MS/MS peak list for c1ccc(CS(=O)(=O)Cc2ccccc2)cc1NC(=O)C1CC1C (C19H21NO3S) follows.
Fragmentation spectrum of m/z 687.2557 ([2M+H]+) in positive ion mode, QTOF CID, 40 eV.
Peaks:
Product m/z,Abund,annotation
188.1073,1.00,C12H14NO+
344.1300,0.88,C19H22NO3S+
244.0780,0.14,C14H14NOS+
326.1199,0.12,C19H20NO2S+
91.0543,0.08,C7H7+
280.1695,0.08,
189.1149,0.06,C12H15NO+
196.1134,0.04,
197.1218,0.03,
198.1308,0.03,
Collision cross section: 248.8
